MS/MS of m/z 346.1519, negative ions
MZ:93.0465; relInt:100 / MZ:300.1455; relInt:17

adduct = [M+HCOO]-
formula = C15H19N5O2
fragments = 300.1455 C15H18N5O2-; 93.0465 C5H5N2-
smiles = Cn1cc(C2OCCCC2NC(=O)Nc2cccnc2)cn1
instrument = Bruker timsTOF Pro 2
collision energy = stepped 20/40/60 eV
ccs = 181.7
